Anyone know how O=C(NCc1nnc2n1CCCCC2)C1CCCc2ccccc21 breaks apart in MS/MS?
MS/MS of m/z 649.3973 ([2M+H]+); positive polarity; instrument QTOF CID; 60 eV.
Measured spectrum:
ms2 = [(131.0861,0.08,"C10H11+"),(138.1032,0.03,"C7H12N3+"),(150.1034,0.11,"C8H12N3+"),(167.1297,1.00,"C8H15N4+"),(325.2036,0.95,"C19H25N4O+")]
CCS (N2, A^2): 249.7
